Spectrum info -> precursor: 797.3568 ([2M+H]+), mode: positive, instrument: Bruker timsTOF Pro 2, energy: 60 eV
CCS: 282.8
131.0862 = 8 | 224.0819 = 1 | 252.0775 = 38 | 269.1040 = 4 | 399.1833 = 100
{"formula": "C24H22N4O2", "fragments": "399.1833 C24H23N4O2+; 252.0775 C14H10N3O2+; 131.0862 C10H11+", "groups": "amide, benzene ring, pyridine, imidazole", "smiles": "C(=O)(NCC1CC1c1ccccc1)c1cccc(-c2cnc3[nH]c(=O)n(C)c3c2)c1"}
